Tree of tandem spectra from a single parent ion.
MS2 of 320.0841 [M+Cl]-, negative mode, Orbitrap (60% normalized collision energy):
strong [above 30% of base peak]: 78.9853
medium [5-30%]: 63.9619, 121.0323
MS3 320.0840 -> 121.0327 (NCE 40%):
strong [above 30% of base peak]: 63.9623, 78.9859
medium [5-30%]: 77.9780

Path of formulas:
C12H19ClN3O3S- -(C8H10ClN3O)-> C4H9O2S-
formula: C12H19N3O3S
smiles: CC(C)S(=O)(=O)CC(=O)Nc1c2c(nn1C)CCC2
